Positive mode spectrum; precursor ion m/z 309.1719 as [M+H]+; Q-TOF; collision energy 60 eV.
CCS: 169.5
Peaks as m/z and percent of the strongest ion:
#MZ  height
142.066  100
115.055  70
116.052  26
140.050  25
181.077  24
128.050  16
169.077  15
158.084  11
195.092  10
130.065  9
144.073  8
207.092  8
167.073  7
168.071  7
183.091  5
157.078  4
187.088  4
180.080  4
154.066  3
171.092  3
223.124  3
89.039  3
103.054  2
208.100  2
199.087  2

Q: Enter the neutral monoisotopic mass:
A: 308.1637
Q: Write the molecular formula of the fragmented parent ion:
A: C18H21N4O+
Q: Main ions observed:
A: 142.066 C10H8N+; 140.050 C10H6N+; 116.052 C8H6N+
Q: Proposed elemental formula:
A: C18H20N4O
Q: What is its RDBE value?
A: 11
Q: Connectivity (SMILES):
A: OCc1cc2ccccc2nc1N1CCC(n2cccn2)CC1
Q: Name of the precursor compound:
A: {2-[4-(1H-pyrazol-1-yl)piperidin-1-yl]quinolin-3-yl}methanol
